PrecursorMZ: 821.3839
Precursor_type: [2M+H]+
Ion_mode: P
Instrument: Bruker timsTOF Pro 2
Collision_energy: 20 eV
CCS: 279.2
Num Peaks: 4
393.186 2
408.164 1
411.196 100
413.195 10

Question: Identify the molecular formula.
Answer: C20H30N2O5S
Question: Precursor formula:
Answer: C40H61N4O10S2+
